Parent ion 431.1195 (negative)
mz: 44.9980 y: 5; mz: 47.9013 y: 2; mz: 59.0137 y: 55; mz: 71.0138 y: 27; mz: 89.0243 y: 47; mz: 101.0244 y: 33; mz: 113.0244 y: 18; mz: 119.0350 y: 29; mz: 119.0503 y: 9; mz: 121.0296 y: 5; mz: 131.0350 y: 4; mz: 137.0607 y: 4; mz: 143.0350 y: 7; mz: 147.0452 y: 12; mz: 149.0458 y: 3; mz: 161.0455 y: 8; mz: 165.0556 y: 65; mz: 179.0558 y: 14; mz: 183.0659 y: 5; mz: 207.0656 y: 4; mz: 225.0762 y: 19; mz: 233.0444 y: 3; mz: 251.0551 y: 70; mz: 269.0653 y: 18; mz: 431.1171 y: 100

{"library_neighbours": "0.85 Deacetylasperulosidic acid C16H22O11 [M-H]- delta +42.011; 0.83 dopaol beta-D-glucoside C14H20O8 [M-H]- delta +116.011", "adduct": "[M-H]-", "neutral_mass": "432.1268", "formula": "C18H24O12", "fragments": "251.0551 C12H11O6-, 165.0556 C9H9O3-, 59.0137 C2H3O2-", "name": "Asperulosidic acid", "smiles": "CC(=O)OCC1=CC(O)C2C(C(=O)O)=COC(OC3OC(CO)C(O)C(O)C3O)C12", "reported_from": "Morinda citrifolia, Morinda elliptica, Morinda coreia, Galium mollugo and 21 more", "instrument": "Orbitrap ID-X", "collision_energy": "NCE 20%"}
